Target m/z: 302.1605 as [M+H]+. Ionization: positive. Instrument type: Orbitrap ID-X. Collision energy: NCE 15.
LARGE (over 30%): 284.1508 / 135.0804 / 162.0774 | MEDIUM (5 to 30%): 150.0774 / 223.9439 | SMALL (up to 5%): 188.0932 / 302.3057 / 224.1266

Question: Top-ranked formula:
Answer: C15H19N5O2
Question: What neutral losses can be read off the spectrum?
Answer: H2O (water) to 284.1508
Question: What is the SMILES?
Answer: Cc1cc(C(O)CCNc2ncnc3c2ncn3C)c(C)o1
